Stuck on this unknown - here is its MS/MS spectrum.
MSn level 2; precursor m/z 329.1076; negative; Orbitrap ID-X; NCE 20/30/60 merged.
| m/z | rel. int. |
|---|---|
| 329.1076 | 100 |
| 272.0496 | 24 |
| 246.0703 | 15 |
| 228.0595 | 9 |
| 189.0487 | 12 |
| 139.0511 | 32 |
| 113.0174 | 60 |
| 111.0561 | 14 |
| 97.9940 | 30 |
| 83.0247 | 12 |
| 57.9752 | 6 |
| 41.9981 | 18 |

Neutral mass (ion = [M-H]-): 329.1076 + 1.0073 = 330.1149 Da.
We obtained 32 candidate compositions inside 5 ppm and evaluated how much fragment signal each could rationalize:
C16H18N4O2S -0.5 ppm, 100%
C15H20ClFN2O3 +0.7 ppm, 97%
C14H20FN2O4P +1.2 ppm, 97%
C8H20ClFN8OS -1.4 ppm, 96%
C11H21F2N2O5P -2.2 ppm, 93%
Tie-break: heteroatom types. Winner C16H18N4O2S (-0.5 ppm, RDBE 10); runner-up C15H20ClFN2O3 needs more element kinds.
Key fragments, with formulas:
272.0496 C13H10N3O2S-, loss of C3H7N
246.0703 C12H12N3OS-, loss of C4H5NO
139.0511 C6H7N2O2-, loss of C10H10N2S
113.0174 C4H5N2S-, loss of C12H12N2O2
111.0561 C5H7N2O-, loss of C11H10N2OS
97.9940 C3H2N2S-, loss of C13H15N2O2
41.9981 CNO-, loss of C15H17N3OS; cyanate
Fragment-to-structure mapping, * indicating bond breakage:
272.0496 *C(=O)CNC(=O)c1cccc(-n2ccnc2SC)c1
246.0703 *CNC(=O)c1cccc(-n2ccnc2SC)c1
139.0511 *C(=O)NCC(=O)NCC=C
113.0174 *n1ccnc1SC
Verdict: 2-({3-[2-(methylsulfanyl)-1H-imidazol-1-yl]phenyl}formamido)-N-(prop-2-en-1-yl)acetamide, formula C16H18N4O2S, SMILES C=CCNC(=O)CNC(=O)c1cccc(-n2ccnc2SC)c1.
